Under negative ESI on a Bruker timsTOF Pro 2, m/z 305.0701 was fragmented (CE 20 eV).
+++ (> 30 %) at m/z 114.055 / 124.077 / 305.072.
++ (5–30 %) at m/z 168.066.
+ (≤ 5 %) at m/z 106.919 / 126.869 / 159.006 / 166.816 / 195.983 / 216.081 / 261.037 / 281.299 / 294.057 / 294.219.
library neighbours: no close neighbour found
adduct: [M-H]-
neutral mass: 306.0771
formula: C15H15ClN2O3
smiles: O=C(O)C1CCCN1Cc1cc(-c2ccc(Cl)cc2)no1
